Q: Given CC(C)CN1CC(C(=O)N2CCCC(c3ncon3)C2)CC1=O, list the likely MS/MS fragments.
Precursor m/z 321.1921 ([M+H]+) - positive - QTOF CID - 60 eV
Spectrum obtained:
# m/z,Intensity
80.0508,10.6
82.0655,20.1
83.0618,11.2
84.0454,48.1
84.0817,11.8
86.0975,94.4
92.0504,15.8
109.0771,35.8
126.1034,100.0
154.0984,84.5
180.0771,25.9
208.1089,19.5
CCS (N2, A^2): 175.2
